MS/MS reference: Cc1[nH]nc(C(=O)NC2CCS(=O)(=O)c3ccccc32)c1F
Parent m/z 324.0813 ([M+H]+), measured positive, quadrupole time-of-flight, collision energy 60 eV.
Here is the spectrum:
127.031	100
115.055	40
116.062	26
91.054	15
134.019	12
117.070	8
135.027	7
Ion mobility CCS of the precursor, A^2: 169.2
